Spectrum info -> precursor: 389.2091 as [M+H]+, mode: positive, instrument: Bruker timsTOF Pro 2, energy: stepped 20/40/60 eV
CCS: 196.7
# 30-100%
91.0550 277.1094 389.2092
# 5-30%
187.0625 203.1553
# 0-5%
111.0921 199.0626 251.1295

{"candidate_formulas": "C19H33O6P (+0.9 ppm), C19H25FN6O2 (-1.2 ppm), C22H24N6O (+1.7 ppm); 75 CHNOPSFCl formulas within 10 ppm", "formula": "C22H24N6O", "precursor_ion": "C22H25N6O+", "groups": "tertiary amine, urea, benzene ring, pyridine, pyrrolidine, pyrazole", "smiles": "n1(-c2ccc(NC(=O)N3CC4CN(Cc5ccccc5)CC4C3)cn2)cccn1"}
